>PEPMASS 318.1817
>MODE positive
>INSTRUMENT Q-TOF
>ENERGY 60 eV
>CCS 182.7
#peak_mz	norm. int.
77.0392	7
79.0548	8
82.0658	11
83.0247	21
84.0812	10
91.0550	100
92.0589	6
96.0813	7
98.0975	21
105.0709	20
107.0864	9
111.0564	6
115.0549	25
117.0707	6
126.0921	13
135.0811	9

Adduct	[M+H]+
Formula	C17H23N3O3
Smiles	Cc1cccc(OCCN2CC(C)OC(c3nc(C)no3)C2)c1
